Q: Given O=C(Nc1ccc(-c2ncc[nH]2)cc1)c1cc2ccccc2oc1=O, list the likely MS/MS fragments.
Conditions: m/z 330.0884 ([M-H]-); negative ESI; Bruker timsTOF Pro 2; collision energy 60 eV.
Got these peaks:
117.034 / 100 [C8H5O-]; 168.057 / 51 [C10H6N3-]; 157.065 / 46; 184.052 / 27 [C10H6N3O-]; 260.081 / 7; 144.044 / 6 [C9H6NO-]; 156.055 / 6 [C9H6N3-]; 217.072 / 5; 173.022 / 4; 284.080 / 4
Ion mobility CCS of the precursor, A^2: 185.4
